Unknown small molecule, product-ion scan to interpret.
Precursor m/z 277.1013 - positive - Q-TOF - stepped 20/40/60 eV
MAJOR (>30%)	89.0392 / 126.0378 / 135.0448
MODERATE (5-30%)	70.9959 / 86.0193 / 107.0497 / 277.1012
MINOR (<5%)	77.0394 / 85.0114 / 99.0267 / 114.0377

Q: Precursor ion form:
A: [M+H]+
Q: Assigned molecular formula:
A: C14H16N2O2S
Q: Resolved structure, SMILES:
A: Cc1nc(CNC(=O)c2cccc(CO)c2)sc1C
